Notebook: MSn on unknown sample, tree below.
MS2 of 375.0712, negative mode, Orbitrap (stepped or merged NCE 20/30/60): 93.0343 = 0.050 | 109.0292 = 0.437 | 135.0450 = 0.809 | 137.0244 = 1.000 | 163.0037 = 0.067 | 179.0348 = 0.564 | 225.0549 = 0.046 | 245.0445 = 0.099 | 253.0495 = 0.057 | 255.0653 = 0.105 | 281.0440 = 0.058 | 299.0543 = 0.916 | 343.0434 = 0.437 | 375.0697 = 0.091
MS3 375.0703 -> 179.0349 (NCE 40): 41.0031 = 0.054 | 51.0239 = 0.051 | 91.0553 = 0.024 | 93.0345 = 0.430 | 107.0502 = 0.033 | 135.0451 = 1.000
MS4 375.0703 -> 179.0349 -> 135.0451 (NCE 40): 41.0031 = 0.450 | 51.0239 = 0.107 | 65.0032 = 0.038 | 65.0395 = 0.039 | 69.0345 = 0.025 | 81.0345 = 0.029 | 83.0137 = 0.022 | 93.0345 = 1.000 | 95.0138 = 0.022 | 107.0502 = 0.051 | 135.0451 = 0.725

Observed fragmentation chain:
C18H15O9- -(C9H8O5)-> C9H7O4- -(CO2)-> C8H7O2-
adduct: [M-H]-
formula: C18H16O9
smiles: COCc1c(O)c(C(=O)O)c(C)c2c1OC(=O)c1c(C)cc(O)c(O)c1O2
name: 3,9,10-Trihydroxy-4-(methoxymethyl)-1,7-dimethyl-6-oxobenzo)b()1,4(benzodioxepine-2-carboxylic acid
